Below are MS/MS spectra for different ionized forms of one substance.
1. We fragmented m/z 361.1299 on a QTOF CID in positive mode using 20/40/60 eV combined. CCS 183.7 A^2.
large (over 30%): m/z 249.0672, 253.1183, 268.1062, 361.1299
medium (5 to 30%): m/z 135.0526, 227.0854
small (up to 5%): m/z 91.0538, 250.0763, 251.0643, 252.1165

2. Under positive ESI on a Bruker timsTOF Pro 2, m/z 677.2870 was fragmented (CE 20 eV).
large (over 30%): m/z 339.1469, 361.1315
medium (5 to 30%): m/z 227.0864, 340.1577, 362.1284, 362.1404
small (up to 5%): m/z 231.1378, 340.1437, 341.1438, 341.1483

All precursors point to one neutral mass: 338.1407 from 361.1299 as [M+Na]+, 338.1399 from 677.2870 as [2M+H]+.
Formula: C15H22N4O3S
Fragments: from the [M+Na]+ precursor, 249.0672 C10H14N2NaO2S+, 227.0854 C10H15N2O2S+, 135.0526 C5H8N2NaO+
Smiles: CCCc1nc(CNc2ccc(C)c(S(=O)(=O)N(C)C)c2)no1
